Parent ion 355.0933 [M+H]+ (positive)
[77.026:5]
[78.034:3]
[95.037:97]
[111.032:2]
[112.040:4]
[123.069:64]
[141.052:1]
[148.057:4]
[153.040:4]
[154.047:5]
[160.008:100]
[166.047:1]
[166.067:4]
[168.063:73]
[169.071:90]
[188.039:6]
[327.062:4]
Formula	C16H16F2N2O3S
Fragments	188.039 C7H10NO3S+; 168.063 C9H8F2N+; 160.008 C5H6NO3S+
Smiles	O(CC)c1ccc(S(=O)(=O)N2CCCc3cc(F)c(F)cc32)cn1
Instrument	Bruker timsTOF Pro 2
Collision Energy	40 eV
Ccs	178.3
